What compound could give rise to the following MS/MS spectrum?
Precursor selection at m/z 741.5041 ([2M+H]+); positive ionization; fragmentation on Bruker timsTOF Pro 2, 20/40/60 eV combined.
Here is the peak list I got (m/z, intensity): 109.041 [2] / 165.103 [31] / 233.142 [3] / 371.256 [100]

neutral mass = 370.2481
formula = C20H30N6O
rdbe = 9
groups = amide, piperidine, pyrazole
smiles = CCC(C)n1ncc(C(=O)N2CCC(N(C)c3ccc(C)nn3)CC2)c1C
